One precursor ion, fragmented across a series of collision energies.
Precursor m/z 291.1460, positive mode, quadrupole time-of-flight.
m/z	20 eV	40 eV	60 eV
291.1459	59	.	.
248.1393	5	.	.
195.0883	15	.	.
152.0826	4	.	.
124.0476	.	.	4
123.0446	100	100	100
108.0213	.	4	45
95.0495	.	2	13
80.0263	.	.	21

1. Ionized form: [M+H]+
2. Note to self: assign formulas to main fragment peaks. 195.0883 C8H11N4O2+; 123.0446 C7H7O2+; 95.0495 C6H7O+
3. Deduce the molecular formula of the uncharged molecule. C14H18N4O3
4. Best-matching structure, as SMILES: CCc1occc1C(=O)N1CCCC(c2nnc(N)o2)C1
5. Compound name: 5-[1-(2-ethylfuran-3-carbonyl)piperidin-3-yl]-1,3,4-oxadiazol-2-amine
